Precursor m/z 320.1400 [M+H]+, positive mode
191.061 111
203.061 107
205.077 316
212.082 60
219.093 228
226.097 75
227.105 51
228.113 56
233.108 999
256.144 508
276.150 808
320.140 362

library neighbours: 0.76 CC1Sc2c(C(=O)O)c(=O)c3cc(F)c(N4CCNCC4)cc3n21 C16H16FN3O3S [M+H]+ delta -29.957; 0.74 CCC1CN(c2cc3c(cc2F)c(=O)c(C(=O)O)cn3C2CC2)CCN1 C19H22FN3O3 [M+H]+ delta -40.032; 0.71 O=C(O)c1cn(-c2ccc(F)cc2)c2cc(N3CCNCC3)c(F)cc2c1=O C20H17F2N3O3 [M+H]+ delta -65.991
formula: C16H18FN3O3
name: norfloxacin
smiles: c1(N2CCNCC2)cc2c(cc1F)c(=O)c(C(=O)O)cn2CC
instrument: Orbitrap ID-X, MSn scans merged into one pseudo-MS2
collision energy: stepped or merged NCE 20/30/40/60
